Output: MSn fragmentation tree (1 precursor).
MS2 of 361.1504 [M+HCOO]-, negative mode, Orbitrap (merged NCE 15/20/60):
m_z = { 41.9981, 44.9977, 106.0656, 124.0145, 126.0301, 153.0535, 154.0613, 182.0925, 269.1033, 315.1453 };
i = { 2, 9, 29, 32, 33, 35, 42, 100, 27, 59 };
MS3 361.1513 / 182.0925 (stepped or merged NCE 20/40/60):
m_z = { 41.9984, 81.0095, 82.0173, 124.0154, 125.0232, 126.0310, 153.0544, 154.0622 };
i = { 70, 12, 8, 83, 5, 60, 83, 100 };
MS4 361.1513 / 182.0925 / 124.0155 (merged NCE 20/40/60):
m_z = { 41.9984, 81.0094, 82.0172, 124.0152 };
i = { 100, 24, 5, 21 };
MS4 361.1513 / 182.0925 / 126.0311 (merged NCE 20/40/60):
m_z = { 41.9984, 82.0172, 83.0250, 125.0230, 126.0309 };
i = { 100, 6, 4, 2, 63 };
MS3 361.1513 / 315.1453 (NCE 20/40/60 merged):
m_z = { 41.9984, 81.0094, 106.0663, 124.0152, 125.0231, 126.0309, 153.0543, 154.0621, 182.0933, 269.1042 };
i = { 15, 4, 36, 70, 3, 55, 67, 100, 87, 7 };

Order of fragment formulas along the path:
C17H21N4O5-, minus C9H9NO3 gives C8H12N3O2-, minus C4H10 gives C4H2N3O2-
C17H21N4O5-, minus C9H9NO3 gives C8H12N3O2-, minus C4H8 gives C4H4N3O2-
C17H21N4O5-, minus CH2O2 gives C16H19N4O3-
{"formula": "C16H20N4O3", "smiles": "CCOc1ncc(NC(=O)Nc2ccccc2C)c(OCC)n1"}
